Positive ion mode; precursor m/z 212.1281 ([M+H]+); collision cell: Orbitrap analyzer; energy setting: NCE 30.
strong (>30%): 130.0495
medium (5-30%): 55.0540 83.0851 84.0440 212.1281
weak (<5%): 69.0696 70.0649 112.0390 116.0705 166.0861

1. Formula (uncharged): C11H17NO3
2. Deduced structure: OC(=O)C1CC(=O)N(C2CCCCC2)C1
